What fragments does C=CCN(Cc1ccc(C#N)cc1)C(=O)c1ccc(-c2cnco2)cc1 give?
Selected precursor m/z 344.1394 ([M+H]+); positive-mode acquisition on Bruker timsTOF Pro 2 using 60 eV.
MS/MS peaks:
Low (below 5%): 90.0338
Mid (5-30%): 91.0540 [C7H7+], 117.0334, 144.0456 [C9H6NO+], 145.0526 [C9H7NO+], 172.0398 [C10H6NO2+]
High (above 30% of base peak): 89.0386 [C7H5+], 116.0499 [C8H6N+]
